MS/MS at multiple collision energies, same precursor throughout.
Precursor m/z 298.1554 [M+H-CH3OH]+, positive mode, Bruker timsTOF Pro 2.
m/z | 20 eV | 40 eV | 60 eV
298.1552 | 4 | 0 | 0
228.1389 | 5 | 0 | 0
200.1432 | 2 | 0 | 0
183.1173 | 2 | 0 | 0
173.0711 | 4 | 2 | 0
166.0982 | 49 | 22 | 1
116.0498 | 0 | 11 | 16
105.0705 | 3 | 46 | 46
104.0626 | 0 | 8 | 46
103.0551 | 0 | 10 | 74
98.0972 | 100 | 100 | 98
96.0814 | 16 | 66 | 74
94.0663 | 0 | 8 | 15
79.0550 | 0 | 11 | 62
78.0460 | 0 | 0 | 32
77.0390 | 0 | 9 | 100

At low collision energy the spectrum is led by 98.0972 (C6H12N+); at high energy, 77.0390 (C6H5+) takes over.
Fragments: 166.0982 C8H12N3O+; 116.0498 C8H6N+; 105.0705 C8H9+; 104.0626 C8H8+; 103.0551 C8H7+; 98.0972 C6H12N+; 96.0814 C6H10N+; 94.0663 C6H8N+
Formula: C18H23N3O3
Smiles: n1conc1C1CCCCCN1C(=O)Cc1cccc(COC)c1
